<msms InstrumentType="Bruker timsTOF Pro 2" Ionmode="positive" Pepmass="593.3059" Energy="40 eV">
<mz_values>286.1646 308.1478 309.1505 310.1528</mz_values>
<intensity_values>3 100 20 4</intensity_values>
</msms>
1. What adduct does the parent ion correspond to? [2M+Na]+
2. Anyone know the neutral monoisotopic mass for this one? 285.1576
3. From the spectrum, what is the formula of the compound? C14H23NO5
